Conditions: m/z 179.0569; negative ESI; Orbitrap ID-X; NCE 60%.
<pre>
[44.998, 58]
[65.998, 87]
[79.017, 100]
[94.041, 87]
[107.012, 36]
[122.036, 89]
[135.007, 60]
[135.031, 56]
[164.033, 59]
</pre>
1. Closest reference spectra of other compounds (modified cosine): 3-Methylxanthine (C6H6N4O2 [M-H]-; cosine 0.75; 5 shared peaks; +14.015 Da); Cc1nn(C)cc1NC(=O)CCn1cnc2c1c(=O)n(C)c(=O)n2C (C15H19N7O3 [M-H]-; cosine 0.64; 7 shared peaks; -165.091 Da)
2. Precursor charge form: [M-H]-
3. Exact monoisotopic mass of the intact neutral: 180.0647
4. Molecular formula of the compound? C7H8N4O2
5. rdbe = 6
6. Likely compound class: Purines and purine derivatives
7. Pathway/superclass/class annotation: Alkaloids; Pseudoalkaloids; Purine alkaloids
8. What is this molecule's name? theophylline
9. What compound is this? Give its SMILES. Cn1c(=O)c2[nH]cnc2n(C)c1=O
